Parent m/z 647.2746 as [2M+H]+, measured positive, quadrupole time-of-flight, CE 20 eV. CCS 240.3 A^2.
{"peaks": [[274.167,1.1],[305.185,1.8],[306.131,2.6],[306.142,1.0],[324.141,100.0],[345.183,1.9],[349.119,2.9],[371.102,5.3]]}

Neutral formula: C17H19F2NO3. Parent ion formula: C34H39F4N2O6+.
